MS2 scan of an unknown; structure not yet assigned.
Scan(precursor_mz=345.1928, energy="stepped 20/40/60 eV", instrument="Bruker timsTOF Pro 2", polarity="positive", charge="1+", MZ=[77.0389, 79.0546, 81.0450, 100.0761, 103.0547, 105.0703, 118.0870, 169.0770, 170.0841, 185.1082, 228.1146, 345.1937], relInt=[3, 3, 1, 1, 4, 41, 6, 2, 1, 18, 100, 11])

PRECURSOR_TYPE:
[M+H]+
Formula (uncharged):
C18H24N4O3
Proposed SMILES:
O=C(NCc1nccn1CCc1ccccc1)N1CC(O)CC1CO
